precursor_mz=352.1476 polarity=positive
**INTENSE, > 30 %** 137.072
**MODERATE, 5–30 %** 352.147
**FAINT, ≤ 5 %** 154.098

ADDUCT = [M+H]+
NEUTRAL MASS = 351.1394
FORMULA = C17H19F2N3O3
PRECURSOR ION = C17H20F2N3O3+
SMILES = O=C(CCc1ccc(OC(F)F)cc1)NCc1cc2n(n1)CCCO2
INSTRUMENT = Bruker timsTOF Pro 2
COLLISION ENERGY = stepped 20/40/60 eV
CCS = 170.3
